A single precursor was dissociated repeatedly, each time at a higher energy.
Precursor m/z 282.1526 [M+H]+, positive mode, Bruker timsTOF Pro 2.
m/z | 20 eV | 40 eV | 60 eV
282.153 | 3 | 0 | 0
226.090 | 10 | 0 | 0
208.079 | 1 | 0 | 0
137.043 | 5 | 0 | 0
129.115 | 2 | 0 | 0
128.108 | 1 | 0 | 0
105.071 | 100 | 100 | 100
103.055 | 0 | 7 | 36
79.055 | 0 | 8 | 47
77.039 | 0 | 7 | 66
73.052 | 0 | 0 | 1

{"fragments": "105.071 C8H9+, 103.055 C8H7+, 79.055 C6H7+, 77.039 C6H5+", "formula": "C15H23NO2S", "smiles": "Cc1cccc(CS(=O)C(C)C(=O)NC(C)(C)C)c1"}
